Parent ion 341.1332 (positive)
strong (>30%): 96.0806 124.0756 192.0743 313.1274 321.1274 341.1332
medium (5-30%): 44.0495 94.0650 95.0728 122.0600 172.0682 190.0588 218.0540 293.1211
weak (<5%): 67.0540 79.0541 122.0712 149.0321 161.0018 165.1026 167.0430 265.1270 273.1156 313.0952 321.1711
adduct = [M+H]+
neutral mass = 340.1259
candidate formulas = C14H15F3N6O (-0.1 ppm), C10H20F4N2O6 (+0.5 ppm), C12H20N8S2 (+2.0 ppm), C15H20N2O7 (-3.3 ppm); 34 CHNOPSFCl formulas within 5 ppm
formula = C14H15F3N6O
fragments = 321.1274 C14H15F2N6O+; 192.0743 C7H9F3N3+; 96.0806 C6H10N+
neutral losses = FH (hydrogen fluoride) to 321.1274
smiles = O=C(C1CCc2n[nH]nc2C1)N1CCn2c(cnc2C(F)(F)F)C1
instrument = Orbitrap ID-X
collision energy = NCE 20%
